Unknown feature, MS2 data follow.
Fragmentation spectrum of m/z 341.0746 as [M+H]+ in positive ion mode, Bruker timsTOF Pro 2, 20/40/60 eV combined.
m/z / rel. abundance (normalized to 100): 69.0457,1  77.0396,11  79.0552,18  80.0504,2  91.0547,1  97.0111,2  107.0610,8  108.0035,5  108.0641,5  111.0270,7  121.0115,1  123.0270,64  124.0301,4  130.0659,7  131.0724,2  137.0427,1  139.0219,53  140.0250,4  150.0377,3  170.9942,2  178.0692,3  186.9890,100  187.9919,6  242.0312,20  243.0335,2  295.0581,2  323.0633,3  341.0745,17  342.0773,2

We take [M+H]+, so the intact neutral weighs 341.0746 - 1.0073 = 340.0673 Da.
Of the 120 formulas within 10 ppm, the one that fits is C13H16N4O3S2 (+2.8 ppm, RDBE 8).
Key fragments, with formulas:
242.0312 C10H12NO2S2+, loss of C3H5N3O
186.9890 C7H7O2S2+, loss of C6H10N4O
123.0270 C7H7S+, loss of C6H10N4O3S
111.0270 C6H7S+, loss of C7H10N4O3S
107.0610 C6H7N2+, loss of C7H10N2O3S2
79.0552 C6H7+, loss of C7H10N4O3S2
77.0396 C6H5+, loss of C7H12N4O3S2; phenyl
Bond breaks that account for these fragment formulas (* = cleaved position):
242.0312 *C1CN(S(=O)(=O)c2ccc(SC)cc2)C1
186.9890 *S(=O)(=O)c1ccc(SC)cc1
123.0270 *c1ccc(SC)cc1
111.0270 *Sc1ccc(*)cc1
The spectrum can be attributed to (1-{1-[4-(methylsulfanyl)benzenesulfonyl]azetidin-3-yl}-1H-1,2,3-triazol-4-yl)methanol, C13H16N4O3S2, CSc1ccc(S(=O)(=O)N2CC(n3cc(CO)nn3)C2)cc1.
